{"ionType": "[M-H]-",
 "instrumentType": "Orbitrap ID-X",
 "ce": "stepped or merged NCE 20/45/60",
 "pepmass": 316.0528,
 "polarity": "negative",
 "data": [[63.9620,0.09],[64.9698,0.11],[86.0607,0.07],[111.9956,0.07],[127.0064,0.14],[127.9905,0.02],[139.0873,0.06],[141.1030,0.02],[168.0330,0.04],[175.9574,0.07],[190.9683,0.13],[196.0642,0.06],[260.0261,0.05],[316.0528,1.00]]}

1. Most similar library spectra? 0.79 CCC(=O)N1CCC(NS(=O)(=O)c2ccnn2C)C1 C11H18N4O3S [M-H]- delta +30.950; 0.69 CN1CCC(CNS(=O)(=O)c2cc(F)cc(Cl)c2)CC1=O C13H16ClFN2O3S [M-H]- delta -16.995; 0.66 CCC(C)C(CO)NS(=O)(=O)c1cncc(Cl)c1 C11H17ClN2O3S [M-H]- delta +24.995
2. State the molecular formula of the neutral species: C12H16ClN3O3S
3. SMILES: CCC(=O)N1CCC(NS(=O)(=O)c2cncc(Cl)c2)C1
